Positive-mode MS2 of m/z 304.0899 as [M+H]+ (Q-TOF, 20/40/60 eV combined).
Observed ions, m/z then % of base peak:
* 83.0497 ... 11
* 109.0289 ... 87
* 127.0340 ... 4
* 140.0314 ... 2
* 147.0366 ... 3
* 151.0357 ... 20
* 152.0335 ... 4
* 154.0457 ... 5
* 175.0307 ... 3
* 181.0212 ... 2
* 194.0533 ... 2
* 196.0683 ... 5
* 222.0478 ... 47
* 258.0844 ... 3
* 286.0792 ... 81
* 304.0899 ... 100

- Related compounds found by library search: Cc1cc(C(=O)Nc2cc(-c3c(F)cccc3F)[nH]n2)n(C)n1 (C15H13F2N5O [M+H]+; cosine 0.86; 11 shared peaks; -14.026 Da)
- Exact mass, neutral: 303.0819
- Formula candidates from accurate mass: C12H12F3N3O3 (-1.5 ppm), C15H11F2N3O2 (+2.3 ppm), C17H18ClNS (-7.3 ppm), C11H17ClF3NO3 (-7.5 ppm); 49 CHNOPSFCl formulas within 10 ppm
- Best-fit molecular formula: C15H11F2N3O2
- Formula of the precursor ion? C15H12F2N3O2+
- Top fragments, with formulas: 286.0792 C15H10F2N3O+; 258.0844 C14H10F2N3+; 222.0478 C10H6F2N3O+; 196.0683 C9H8F2N3+; 109.0289 C6H5O2+; 83.0497 C5H7O+
- Structural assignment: c1ccc(F)c(-c2cc(NC(=O)c3ccoc3C)n[nH]2)c1F
- Which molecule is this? N-[5-(2,6-difluorophenyl)-1H-pyrazol-3-yl]-2-methylfuran-3-carboxamide
